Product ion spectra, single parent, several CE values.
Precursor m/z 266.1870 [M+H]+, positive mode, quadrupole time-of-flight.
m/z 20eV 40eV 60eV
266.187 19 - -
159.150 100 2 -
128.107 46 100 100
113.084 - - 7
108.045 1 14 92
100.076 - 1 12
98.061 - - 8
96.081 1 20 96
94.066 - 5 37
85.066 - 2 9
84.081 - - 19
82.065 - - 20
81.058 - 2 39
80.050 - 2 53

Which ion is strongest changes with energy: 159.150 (C8H19N2O+) at the low end, 128.107 (C7H14NO+) at the high end.
FRAGMENTS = 159.150 C8H19N2O+, 128.107 C7H14NO+, 108.045 C6H6NO+, 100.076 C5H10NO+, 96.081 C6H10N+, 94.066 C6H8N+, 84.081 C5H10N+, 82.065 C5H8N+
FORMULA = C14H23N3O2
SMILES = COC1CC(CN(C)C(=O)c2[nH]ccc2C)N(C)C1
